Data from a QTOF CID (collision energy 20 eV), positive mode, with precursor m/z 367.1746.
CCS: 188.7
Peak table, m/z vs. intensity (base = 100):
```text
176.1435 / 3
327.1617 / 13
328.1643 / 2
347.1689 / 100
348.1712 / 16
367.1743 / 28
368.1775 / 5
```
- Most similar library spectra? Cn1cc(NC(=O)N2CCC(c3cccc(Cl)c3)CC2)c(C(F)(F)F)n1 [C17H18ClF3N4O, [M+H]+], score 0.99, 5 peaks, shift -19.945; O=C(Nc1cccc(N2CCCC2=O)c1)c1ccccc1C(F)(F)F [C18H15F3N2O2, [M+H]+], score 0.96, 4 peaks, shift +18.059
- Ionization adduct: [M+H]+
- Possible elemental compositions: C18H21F3N4O (+1.6 ppm), C19H30Cl2F2 (-5.3 ppm), C17H29Cl2FN2O (+8.8 ppm); 68 CHNOPSFCl formulas within 10 ppm
- Formula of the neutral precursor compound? C18H21F3N4O
- Assign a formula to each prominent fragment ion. 347.1689 C18H21F2N4O+; 327.1617 C18H20FN4O+
- What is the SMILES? Cn1cc(NC(=O)N2CCC(Cc3ccccc3)CC2)c(C(F)(F)F)n1
